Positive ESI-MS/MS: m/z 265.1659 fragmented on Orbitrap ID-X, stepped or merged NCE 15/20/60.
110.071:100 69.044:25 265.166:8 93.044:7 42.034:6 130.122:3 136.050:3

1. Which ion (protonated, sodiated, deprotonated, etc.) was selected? [M+H]+
2. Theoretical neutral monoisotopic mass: 264.1586
3. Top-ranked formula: C13H20N4O2
4. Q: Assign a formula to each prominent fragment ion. 110.071 C5H8N3+, 93.044 C5H5N2+, 69.044 C3H5N2+
5. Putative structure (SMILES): Cc1nccc(NC(=O)NC(C)C2CCOCC2)n1
